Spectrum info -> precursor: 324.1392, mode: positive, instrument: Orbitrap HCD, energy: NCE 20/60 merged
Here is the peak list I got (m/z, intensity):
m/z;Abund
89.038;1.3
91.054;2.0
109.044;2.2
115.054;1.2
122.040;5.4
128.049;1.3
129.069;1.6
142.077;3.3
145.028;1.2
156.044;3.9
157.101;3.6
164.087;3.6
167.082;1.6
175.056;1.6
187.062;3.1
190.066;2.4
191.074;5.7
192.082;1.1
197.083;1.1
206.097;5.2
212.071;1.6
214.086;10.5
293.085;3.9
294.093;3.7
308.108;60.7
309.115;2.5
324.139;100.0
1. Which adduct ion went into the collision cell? [M+H]+
2. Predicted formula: C20H18FNO2
3. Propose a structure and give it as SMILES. c1cc(F)ccc1-n1c(C(C)C)cc(O)c(-c2ccccc2)c1=O
